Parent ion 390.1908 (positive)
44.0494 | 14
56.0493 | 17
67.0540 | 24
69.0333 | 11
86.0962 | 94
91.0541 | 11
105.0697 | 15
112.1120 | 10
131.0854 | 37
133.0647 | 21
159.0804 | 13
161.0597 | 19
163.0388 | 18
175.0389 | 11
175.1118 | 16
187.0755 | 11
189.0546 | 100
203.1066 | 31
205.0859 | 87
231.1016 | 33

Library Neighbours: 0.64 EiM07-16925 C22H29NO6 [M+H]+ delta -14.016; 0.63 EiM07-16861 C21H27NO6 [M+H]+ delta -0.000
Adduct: [M+H]+
Formula: C21H27NO6
Fragments: 231.1016 C14H15O3+, 205.0859 C12H13O3+, 189.0546 C11H9O3+, 131.0854 C10H11+, 86.0962 C5H12N+
Class: Organic acids and derivatives > Carboxylic acids and derivatives
Smiles: CCCc1cc(=O)oc2cc(OC(C)C(=O)NC(CC(C)C)C(=O)O)ccc12
Name: (2S)-4-methyl-2-(2-((2-oxo-4-propyl-2H-chromen-7-yl)oxy)propanamido)pentanoic acid
Instrument: Orbitrap ID-X
Collision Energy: NCE 60%
